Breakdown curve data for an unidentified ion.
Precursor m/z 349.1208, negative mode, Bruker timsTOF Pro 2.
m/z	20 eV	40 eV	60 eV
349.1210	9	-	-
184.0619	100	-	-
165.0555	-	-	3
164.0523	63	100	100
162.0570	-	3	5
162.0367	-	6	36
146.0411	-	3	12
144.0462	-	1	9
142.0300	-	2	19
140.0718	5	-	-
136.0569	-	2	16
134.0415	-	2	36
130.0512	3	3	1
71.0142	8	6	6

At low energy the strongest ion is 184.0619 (C8H10NO4-), but at high energy 164.0523 (C9H7FNO-) outgrows it.
Which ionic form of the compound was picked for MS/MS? [M-H]-
Write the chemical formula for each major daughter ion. 184.0619 C8H10NO4-, 164.0523 C9H7FNO-, 162.0367 C9H5FNO-, 146.0411 C9H5FN-, 142.0300 C9H4NO-, 136.0569 C8H7FN-, 134.0415 C8H5FN-
Top-ranked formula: C17H19FN2O5
Resolved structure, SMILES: O=C(O)C1COCCN1C(=O)CCN1C(=O)CCc2cc(F)ccc21
What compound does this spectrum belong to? 4-[3-(6-fluoro-2-oxo-1,2,3,4-tetrahydroquinolin-1-yl)propanoyl]morpholine-3-carboxylic acid
